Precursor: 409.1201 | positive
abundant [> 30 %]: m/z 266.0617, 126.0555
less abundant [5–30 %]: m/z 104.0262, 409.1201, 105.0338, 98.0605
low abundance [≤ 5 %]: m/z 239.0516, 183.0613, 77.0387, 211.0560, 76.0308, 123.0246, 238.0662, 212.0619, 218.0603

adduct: [M+H]+
candidate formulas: C22H17FN2O5 (+1.7 ppm), C15H27Cl2FO7 (+2.5 ppm), C14H22ClFN6O3S (-4.5 ppm), C15H24ClF3O7 (-8.4 ppm); 211 CHNOPSFCl formulas within 10 ppm
formula: C22H17FN2O5
fragments: 266.0617 C16H9FNO2+, 126.0555 C6H8NO2+, 104.0262 C7H4O+
diagnostic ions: 105.0338 = benzoyl; 77.0387 = phenyl
rdbe: 15
smiles: C1CC(=O)N(CCOC(=O)c2ccccc2-c2ncc(-c3ccc(F)cc3)o2)C1=O
instrument: Bruker timsTOF Pro 2
collision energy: stepped 20/40/60 eV
ccs: 194.7
